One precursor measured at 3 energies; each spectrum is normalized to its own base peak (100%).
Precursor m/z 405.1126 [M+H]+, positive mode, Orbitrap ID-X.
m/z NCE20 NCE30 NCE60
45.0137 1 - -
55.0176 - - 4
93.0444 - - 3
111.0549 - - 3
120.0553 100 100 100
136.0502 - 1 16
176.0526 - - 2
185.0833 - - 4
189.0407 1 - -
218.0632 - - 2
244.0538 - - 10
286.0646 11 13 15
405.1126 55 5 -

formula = C20H16N6O2S
smiles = n12ccnc(C(=O)Nc3nc(-c4ccc5c(c4)CCC(=O)N5)c(C)s3)c1ncc2
